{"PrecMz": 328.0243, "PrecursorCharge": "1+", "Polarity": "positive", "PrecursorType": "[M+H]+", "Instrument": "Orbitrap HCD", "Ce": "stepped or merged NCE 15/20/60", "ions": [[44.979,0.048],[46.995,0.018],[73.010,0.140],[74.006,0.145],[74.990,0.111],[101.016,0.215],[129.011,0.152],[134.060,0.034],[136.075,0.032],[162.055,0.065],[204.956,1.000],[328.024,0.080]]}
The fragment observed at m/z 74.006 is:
C2H4NS+
From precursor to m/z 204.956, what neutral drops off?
C7H9NO
Give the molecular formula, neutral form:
C12H13N3O2S3
Inferred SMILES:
COc1ccc(NC(=O)CSc2nnc(SC)s2)cc1
